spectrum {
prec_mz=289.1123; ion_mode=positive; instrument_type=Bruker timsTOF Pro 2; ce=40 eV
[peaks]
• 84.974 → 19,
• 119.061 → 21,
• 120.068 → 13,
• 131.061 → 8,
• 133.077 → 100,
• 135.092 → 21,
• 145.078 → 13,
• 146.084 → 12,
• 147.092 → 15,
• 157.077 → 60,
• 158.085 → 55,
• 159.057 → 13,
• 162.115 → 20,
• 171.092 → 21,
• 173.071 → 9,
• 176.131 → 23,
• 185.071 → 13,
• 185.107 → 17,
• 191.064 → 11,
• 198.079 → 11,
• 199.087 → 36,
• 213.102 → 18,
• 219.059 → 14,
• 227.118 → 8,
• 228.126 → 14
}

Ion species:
[M+H]+
Predicted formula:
C14H16N4OS
Deduce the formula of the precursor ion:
C14H17N4OS+
Fragment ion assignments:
176.131 C11H16N2+, 171.092 C11H11N2+, 162.115 C10H14N2+, 158.085 C10H10N2+, 157.077 C10H9N2+, 135.092 C8H11N2+, 133.077 C8H9N2+, 119.061 C7H7N2+
Predicted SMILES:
CC1CN(C)c2ccccc2N(C(=O)c2csnn2)C1
Name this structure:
1,3-dimethyl-5-(1,2,3-thiadiazole-4-carbonyl)-2,3,4,5-tetrahydro-1H-1,5-benzodiazepine
